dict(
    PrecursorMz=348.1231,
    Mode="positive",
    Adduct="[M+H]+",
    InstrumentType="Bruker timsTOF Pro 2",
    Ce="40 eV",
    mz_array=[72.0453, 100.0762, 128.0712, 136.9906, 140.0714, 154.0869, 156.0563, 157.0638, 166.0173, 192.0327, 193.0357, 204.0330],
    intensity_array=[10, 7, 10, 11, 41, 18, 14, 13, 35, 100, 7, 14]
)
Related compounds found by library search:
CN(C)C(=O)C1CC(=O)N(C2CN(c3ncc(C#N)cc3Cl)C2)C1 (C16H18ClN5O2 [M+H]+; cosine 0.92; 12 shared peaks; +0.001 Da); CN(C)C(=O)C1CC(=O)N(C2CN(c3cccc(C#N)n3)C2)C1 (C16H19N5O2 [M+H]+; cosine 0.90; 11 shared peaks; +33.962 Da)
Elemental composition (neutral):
C16H18ClN5O2
Q: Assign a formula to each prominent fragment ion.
204.0330 C10H7ClN3+; 192.0327 C9H7ClN3+; 166.0173 C7H5ClN3+; 156.0563 C9H6N3+; 154.0869 C8H12NO2+; 140.0714 C7H10NO2+; 136.9906 C6H2ClN2+; 72.0453 C3H6NO+
Structure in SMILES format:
CN(C)C(=O)C1CC(=O)N(C2CN(c3ccc(Cl)c(C#N)n3)C2)C1
